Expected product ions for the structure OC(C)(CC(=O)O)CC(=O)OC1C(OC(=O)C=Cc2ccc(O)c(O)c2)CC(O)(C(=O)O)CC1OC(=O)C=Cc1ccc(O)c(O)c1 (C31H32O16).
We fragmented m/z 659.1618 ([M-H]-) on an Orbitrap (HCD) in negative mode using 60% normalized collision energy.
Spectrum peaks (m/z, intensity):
pic 57.0342 intensité 419 <C3H5O-> | pic 59.0135 intensité 186 <C2H3O2-> | pic 93.0343 intensité 160 <C6H5O-> | pic 99.0448 intensité 684 <C5H7O2-> | pic 101.0241 intensité 197 <C4H5O3-> | pic 135.0449 intensité 497 <C8H7O2-> | pic 155.0347 intensité 228 <C7H7O4-> | pic 161.0241 intensité 596 <C9H5O3-> | pic 161.0452 intensité 638 <C6H9O5-> | pic 173.0450 intensité 915 <C7H9O5-> | pic 179.0346 intensité 333 <C9H7O4-> | pic 191.0555 intensité 1000 <C7H11O6->
